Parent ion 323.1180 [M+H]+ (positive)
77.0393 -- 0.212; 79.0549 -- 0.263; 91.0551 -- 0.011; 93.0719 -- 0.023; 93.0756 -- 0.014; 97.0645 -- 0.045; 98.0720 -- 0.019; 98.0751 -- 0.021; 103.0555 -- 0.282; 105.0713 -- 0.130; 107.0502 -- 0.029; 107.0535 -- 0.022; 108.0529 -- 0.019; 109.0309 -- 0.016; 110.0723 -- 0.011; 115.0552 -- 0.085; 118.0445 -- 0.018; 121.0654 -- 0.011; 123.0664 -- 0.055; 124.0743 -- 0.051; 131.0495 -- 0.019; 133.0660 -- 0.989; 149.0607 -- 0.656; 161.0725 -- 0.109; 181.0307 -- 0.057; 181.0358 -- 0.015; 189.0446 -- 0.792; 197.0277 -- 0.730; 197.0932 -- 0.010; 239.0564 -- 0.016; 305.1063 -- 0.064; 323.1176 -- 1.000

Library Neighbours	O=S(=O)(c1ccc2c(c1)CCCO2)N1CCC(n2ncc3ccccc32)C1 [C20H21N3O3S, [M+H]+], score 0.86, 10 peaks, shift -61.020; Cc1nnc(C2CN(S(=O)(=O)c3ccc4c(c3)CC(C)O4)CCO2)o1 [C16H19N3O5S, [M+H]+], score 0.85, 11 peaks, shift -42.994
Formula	C14H18N4O3S
Fragments	197.0277 C9H9O3S+; 133.0660 C9H9O+; 103.0555 C8H7+
Smiles	CC1Cc2cc(S(=O)(=O)NCCc3ncnn3C)ccc2O1
Instrument	Bruker timsTOF Pro 2
Collision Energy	20/40/60 eV combined
Ccs	177.5
